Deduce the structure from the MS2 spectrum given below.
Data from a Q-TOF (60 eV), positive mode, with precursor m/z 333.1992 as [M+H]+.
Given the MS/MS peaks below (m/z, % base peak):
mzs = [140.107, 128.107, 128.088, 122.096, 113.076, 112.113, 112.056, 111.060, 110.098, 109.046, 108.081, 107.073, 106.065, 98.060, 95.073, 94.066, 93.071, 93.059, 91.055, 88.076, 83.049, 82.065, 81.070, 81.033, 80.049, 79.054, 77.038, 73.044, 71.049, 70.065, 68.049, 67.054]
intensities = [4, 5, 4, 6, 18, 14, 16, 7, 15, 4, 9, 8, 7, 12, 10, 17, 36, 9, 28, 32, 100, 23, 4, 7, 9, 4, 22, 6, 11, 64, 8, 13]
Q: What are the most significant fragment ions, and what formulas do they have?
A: 91.055 C7H7+; 88.076 C4H10NO+; 83.049 C5H7O+; 82.065 C5H8N+; 70.065 C4H8N+
Q: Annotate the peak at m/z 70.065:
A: C4H8N+
Q: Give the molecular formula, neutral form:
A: C16H26F2N2O3
Q: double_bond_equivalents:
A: 4
Q: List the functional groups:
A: urea; morpholine
Q: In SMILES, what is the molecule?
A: C1(CNC(=O)N2CC(C)OC3(CCOC3)C2)CCC(F)(F)CC1
